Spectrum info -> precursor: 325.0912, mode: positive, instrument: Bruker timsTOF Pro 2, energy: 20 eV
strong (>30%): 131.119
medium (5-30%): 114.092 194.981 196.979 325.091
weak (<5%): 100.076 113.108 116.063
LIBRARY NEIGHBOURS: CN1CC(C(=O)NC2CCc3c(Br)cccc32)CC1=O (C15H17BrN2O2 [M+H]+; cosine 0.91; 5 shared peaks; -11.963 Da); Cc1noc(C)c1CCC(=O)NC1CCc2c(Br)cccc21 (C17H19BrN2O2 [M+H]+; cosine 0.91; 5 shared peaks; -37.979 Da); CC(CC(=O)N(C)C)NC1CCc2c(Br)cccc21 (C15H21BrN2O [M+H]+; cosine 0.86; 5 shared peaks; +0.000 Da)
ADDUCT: [M+H]+
FORMULA: C15H21BrN2O
FRAGMENTS: 194.981 C9H8Br+, 131.119 C6H15N2O+, 116.063 C9H8+, 114.092 C6H12NO+
SMILES: C(=O)(NC)C(C)(C)CNC1CCc2c(Br)cccc21
NAME: 3-[(4-bromo-2,3-dihydro-1H-inden-1-yl)amino]-N,2,2-trimethylpropanamide
